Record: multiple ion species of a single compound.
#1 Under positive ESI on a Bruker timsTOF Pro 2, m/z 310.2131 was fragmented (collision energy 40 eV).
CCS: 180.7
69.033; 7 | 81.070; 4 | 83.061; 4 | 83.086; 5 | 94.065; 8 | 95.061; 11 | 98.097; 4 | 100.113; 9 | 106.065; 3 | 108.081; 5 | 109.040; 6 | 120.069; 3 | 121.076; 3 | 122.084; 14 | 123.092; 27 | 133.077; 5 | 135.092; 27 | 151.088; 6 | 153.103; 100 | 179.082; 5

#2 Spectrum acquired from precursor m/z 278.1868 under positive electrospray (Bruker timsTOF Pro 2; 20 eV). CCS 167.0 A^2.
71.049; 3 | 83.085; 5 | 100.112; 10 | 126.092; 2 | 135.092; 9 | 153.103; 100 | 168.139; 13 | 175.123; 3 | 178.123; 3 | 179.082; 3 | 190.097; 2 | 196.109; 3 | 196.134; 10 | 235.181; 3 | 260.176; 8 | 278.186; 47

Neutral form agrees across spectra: 309.2058 from 310.2131 as [M+H]+, 309.2057 from 278.1868 as [M+H-CH3OH]+.
FORMULA	C16H27N3O3
FRAGMENTS	from the [M+H-CH3OH]+ precursor, 196.134 C11H18NO2+, 168.139 C10H18NO+, 153.103 C8H13N2O+, 135.092 C8H11N2+, 100.112 C6H14N+
SMILES	CCC(CC)(CNC(=O)C1CCOC1c1ccnn1C)OC
